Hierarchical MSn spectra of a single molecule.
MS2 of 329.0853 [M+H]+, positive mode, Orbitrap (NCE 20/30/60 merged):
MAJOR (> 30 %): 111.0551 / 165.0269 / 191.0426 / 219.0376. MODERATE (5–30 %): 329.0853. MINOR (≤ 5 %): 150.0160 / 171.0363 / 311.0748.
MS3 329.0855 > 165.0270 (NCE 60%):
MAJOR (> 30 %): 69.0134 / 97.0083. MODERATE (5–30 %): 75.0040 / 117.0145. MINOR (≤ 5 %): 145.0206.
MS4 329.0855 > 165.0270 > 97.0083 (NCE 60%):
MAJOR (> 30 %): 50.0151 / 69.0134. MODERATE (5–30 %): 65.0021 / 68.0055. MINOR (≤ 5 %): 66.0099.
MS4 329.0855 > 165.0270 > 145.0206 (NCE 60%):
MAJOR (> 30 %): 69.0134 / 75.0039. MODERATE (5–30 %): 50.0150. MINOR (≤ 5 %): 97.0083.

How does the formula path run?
C13H12F3N4O3+ -(C8H8N2O2)-> C5H4F3N2O+ -(FH)-> C5H3F2N2O+
1. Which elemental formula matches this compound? C13H11F3N4O3
2. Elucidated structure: CC(C(=O)Nc1ncccc1O)n1nc(C(F)(F)F)ccc1=O
